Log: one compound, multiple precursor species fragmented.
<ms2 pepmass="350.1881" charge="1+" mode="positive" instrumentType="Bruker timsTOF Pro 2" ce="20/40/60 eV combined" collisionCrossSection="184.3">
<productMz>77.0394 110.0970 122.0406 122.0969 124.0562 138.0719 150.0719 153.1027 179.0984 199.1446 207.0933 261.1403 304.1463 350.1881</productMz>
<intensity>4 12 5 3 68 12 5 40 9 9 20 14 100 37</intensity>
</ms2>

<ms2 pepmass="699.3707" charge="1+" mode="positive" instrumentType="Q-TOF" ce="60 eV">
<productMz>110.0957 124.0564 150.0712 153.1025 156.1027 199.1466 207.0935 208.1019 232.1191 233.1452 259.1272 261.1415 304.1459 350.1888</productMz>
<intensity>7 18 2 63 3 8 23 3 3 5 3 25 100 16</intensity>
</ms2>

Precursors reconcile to 349.1808 from 350.1881 as [M+H]+, 349.1817 from 699.3707 as [2M+H]+.
{"formula": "C18H24FN3O3", "fragments": "from the [M+H]+ precursor, 304.1463 C16H19FN3O2+; 261.1403 C15H18FN2O+; 207.0933 C11H12FN2O+; 153.1027 C8H13N2O+; 124.0562 C7H7FN+", "smiles": "CCOC(=O)NC1CCN(C2CCN(c3ccccc3F)C2=O)CC1"}
